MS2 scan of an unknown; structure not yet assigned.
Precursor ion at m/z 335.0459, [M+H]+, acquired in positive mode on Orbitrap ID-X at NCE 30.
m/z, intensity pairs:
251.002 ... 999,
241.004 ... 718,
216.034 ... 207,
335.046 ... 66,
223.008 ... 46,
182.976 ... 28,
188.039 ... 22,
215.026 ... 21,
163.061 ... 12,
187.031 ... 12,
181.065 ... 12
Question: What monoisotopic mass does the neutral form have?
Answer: 334.0388
Question: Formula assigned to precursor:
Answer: C15H13Cl2N4O+
Question: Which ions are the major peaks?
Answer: 251.002 C13H9Cl2O+; 241.004 C9H7Cl2N4+; 223.008 C12H9Cl2+
Question: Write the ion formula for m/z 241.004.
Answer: C9H7Cl2N4+
Question: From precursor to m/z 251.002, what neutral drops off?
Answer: C2H4N4
Question: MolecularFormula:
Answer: C15H12Cl2N4O
Question: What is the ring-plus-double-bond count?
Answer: 11
Question: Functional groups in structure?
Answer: aniline nitrogen; benzene ring; furan; aryl chloride
Question: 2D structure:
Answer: Clc1ccc(C2CC(c3ccco3)n3ncnc3N2)cc1Cl
Question: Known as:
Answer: 5-(3,4-dichlorophenyl)-7-(2-furyl)-4,5,6,7-tetrahydro[1,2,4]triazolo[1,5-a]pyrimidine
